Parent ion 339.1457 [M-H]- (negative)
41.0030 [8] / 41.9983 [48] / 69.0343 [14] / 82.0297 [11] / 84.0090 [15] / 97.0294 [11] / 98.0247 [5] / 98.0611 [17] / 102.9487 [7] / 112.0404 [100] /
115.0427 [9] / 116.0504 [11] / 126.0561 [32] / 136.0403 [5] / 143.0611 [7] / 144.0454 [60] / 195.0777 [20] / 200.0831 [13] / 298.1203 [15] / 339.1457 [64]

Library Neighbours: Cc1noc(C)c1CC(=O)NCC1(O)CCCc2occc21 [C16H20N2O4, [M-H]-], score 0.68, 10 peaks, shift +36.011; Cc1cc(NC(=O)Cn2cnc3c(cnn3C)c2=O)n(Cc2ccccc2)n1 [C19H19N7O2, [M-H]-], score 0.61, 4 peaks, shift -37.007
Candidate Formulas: C12H21N8O2P (+1.4 ppm), C18H20N4O3 (-1.7 ppm), C9H22FN8O3P (-2.0 ppm), C13H20F4N4O2 (+2.2 ppm), C10H22ClFN8O2 (-2.5 ppm); 27 CHNOPSFCl formulas within 5 ppm
Formula: C18H20N4O3
Diagnostic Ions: 41.9983 = cyanate
Rdbe: 11
Smiles: Cc1noc(C)c1CC(=O)NCC(O)c1ccc(-n2cccn2)cc1
Instrument: Orbitrap ID-X, MSn scans merged into one pseudo-MS2
Collision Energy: merged NCE 20/30/40/60
